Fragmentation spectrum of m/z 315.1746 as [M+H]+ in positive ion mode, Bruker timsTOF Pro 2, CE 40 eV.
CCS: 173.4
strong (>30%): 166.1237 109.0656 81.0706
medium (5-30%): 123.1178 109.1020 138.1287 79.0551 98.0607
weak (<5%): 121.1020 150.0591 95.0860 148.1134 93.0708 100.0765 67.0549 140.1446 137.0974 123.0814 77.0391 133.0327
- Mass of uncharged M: 314.1664
- What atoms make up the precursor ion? C15H27N2O3S+
- Top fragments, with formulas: 166.1237 C10H16NO+; 109.0656 C7H9O+; 81.0706 C6H9+
- Determine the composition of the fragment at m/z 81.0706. C6H9+
- Give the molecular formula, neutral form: C15H26N2O3S
- In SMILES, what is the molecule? CC1CN(C(=O)NCC2CCCS2(=O)=O)C2CCCCC12
